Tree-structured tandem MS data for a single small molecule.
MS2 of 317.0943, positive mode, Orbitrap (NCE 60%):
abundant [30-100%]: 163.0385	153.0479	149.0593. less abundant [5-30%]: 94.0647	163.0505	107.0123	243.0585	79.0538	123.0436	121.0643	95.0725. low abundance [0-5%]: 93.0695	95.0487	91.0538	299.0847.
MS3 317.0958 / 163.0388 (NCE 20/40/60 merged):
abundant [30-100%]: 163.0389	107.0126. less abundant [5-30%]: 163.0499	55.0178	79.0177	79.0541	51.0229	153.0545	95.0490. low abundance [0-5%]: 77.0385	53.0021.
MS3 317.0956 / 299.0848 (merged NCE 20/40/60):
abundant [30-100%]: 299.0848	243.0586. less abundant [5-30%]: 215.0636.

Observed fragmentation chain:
C16H17N2O3S+, minus C7H10N2S gives C9H7O3+
C16H17N2O3S+, minus H2O gives C16H15N2O2S+
1. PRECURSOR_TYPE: [M+H]+
2. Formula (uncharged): C16H16N2O3S
3. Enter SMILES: Cc1cc(C)nc(SCC(=O)c2ccc3c(c2)OCCO3)n1
